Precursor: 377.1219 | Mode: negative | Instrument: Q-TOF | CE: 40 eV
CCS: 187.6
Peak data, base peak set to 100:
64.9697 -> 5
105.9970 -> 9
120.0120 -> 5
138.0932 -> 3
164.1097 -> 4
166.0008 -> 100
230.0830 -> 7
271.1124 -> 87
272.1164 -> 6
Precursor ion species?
[M+HCOO]-
Anyone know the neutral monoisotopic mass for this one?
332.1228
What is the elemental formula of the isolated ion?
C15H25N2O5S2-
Which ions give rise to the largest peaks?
271.1124 C12H19N2O3S-; 166.0008 C4H8NO2S2-; 105.9970 C2H4NO2S-
m/z 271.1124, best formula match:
C12H19N2O3S-
How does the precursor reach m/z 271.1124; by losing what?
C3H6O2S
From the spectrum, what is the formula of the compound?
C14H24N2O3S2
RDBE:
4
What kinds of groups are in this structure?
amide; sulfonamide; thioether
Best-matching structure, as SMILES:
O=C(NCCS(=O)(=O)N1CCSCC1)C1CC2CCC1C2
